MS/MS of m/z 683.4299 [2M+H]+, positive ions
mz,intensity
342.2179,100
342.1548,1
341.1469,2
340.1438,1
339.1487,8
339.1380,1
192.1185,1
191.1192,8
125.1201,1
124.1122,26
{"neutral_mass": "341.2103", "formula": "C20H27N3O2", "precursor_ion": "C40H55N6O4+", "smiles": "CC(=O)Nc1cccc2c1CCN(C(=O)C1CC3CCCCC3N1)C2", "name": "N-[2-(octahydro-1H-indole-2-carbonyl)-1,2,3,4-tetrahydroisoquinolin-5-yl]acetamide", "instrument": "Bruker timsTOF Pro 2", "collision_energy": "20/40/60 eV combined", "ccs": "251.8"}
